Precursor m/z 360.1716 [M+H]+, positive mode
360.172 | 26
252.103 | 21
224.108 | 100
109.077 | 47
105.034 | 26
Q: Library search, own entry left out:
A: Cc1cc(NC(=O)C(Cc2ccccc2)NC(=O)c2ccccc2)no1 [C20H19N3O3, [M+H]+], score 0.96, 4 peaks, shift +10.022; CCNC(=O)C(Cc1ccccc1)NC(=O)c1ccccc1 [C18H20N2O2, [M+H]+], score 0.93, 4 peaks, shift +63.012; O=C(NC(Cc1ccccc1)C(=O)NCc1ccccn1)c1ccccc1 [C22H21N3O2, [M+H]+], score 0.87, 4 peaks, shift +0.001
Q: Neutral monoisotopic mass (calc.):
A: 359.1634
Q: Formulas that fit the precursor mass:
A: C10H25N5O9 (-2.5 ppm), C22H21N3O2 (+2.6 ppm), C17H27FNO4P (-5.1 ppm), C9H23F2N9O2S (-5.6 ppm); 66 CHNOPSFCl formulas within 10 ppm
Q: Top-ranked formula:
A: C22H21N3O2
Q: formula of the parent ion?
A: C22H22N3O2+
Q: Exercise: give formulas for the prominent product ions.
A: 252.103 C16H14NO2+, 224.108 C15H14NO+, 109.077 C6H9N2+, 105.034 C7H5O+
Q: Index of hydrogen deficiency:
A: 14
Q: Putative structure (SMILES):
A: O=C(NC(Cc1ccccc1)C(=O)NCc1cccnc1)c1ccccc1
Q: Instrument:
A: Bruker timsTOF Pro 2
Q: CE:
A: 20 eV
Q: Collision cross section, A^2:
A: 191.9
